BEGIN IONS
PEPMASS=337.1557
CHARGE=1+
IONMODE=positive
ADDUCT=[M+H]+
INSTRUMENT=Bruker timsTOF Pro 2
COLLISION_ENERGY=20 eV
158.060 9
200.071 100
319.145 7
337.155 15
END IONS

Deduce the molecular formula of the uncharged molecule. C20H20N2O3
Calculated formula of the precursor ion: C20H21N2O3+
Which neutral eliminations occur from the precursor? H2O (water) to 319.145
Structure, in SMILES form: COCc1ccc(NC(=O)CCc2ncc(-c3ccccc3)o2)cc1
Common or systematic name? N-[4-(methoxymethyl)phenyl]-3-(5-phenyl-1,3-oxazol-2-yl)propanamide
